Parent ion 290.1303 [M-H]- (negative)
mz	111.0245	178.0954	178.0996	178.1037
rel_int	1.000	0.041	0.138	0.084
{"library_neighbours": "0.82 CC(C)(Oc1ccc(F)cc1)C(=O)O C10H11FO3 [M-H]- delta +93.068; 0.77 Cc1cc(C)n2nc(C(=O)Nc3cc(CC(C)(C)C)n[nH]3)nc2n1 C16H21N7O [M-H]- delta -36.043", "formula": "C15H18FN3O2", "groups": "amide, benzene ring, pyrazole, aryl fluoride", "smiles": "CCc1cc(C(=O)NC(C)COc2ccc(F)cc2)[nH]n1", "instrument": "Bruker timsTOF Pro 2", "collision_energy": "20 eV", "ccs": "195.6"}
